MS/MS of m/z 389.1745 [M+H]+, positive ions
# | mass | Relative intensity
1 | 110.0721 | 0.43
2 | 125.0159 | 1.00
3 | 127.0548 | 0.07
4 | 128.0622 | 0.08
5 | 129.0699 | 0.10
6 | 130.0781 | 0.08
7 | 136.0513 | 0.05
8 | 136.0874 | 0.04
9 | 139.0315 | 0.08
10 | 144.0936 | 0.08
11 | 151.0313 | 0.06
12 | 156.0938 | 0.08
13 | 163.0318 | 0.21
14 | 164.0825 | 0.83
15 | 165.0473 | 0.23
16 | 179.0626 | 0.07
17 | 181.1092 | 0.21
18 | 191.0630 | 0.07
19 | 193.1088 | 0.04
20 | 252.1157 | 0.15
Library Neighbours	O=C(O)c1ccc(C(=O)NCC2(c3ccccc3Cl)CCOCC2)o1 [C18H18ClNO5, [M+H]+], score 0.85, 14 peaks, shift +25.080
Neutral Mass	388.1666
Candidate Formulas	C20H25ClN4O2 (+1.6 ppm), C10H23ClF2N10O2 (+2.6 ppm), C19H30FO3PS (+9.0 ppm); 107 CHNOPSFCl formulas within 10 ppm
Formula	C20H25ClN4O2
Smiles	Cn1cc(N2CCC(NCC3(c4ccccc4Cl)CCOCC3)C2=O)cn1
Instrument	Bruker timsTOF Pro 2
Collision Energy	40 eV
Ccs	194.6
